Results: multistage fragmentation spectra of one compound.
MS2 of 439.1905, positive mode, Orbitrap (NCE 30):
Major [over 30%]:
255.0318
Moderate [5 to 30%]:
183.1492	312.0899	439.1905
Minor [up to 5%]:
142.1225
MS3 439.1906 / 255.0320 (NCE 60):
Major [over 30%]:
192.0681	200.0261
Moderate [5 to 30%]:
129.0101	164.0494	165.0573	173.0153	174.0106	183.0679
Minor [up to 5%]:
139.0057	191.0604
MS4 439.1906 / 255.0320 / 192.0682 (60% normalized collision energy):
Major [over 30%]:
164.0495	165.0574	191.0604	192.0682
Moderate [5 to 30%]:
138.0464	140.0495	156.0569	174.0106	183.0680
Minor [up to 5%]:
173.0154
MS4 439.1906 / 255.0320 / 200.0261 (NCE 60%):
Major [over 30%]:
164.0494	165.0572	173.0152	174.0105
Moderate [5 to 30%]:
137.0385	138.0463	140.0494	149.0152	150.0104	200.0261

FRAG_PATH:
C24H28ClN4O2+, minus C10H20N2O gives C14H8ClN2O+, minus CClO gives C13H8N2+
C24H28ClN4O2+, minus C10H20N2O gives C14H8ClN2O+, minus C2HNO gives C12H7ClN+
Q: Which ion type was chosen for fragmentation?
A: [M+H]+
Q: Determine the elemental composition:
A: C24H27ClN4O2
Q: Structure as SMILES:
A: O=C(c1ccc2ncn(-c3ccc(Cl)cc3)c2c1)N1CCCN(CC2CCCO2)CC1
